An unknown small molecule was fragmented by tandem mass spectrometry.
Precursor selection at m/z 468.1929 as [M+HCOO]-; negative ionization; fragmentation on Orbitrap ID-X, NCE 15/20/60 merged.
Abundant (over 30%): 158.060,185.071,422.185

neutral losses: CH2O2 (formic acid from the adduct) to 422.185
formula: C27H25N3O2
smiles: CN1C(=O)c2ccccc2C(C(=O)NCCc2c[nH]c3ccccc23)C1c1ccccc1
